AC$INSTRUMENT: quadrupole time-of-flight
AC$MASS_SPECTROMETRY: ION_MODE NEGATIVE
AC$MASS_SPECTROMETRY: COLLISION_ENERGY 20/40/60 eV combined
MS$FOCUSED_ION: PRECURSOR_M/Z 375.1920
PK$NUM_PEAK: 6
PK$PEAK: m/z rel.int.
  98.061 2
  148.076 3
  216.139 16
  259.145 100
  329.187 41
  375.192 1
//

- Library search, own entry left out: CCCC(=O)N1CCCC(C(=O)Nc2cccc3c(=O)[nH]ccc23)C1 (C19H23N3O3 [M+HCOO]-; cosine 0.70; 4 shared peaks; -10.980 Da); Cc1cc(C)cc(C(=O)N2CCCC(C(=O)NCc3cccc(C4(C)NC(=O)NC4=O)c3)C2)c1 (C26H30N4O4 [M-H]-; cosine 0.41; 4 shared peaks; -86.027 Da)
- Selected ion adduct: [M+HCOO]-
- Mass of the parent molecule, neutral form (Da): 330.1943
- Formulas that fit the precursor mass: C17H28F2N2S (-1.0 ppm), C19H26N2O3 (-1.7 ppm), C10H28FN6O3P (-2.0 ppm), C15H30N4S2 (+7.9 ppm); 26 CHNOPSFCl formulas within 10 ppm
- Empirical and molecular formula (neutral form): C19H26N2O3
- Calculated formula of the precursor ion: C20H27N2O5-
- Major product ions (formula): 329.187 C19H25N2O3-, 259.145 C15H19N2O2-, 216.139 C14H18NO-
- Structure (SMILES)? Cc1cc(C)cc(C(=O)N2CCCC(C(=O)NC3CC(O)C3)C2)c1
